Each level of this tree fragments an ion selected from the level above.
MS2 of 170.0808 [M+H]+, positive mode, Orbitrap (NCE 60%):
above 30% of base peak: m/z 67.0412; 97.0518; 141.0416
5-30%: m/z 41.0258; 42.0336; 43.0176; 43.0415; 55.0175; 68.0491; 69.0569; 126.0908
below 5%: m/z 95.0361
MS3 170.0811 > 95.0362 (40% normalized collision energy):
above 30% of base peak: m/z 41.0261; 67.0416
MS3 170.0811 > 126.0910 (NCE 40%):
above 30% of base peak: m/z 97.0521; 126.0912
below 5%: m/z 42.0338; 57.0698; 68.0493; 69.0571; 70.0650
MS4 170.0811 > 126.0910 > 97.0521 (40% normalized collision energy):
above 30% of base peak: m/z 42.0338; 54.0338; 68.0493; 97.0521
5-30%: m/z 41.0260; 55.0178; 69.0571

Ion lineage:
C8H12NO3+ -(C3H7O2)-> C5H5NO+
C8H12NO3+ -(CO2)-> C7H12NO+ -(C2H5)-> C5H7NO+
formula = C8H11NO3
smiles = CCCc1nc(C)c(C(=O)O)o1
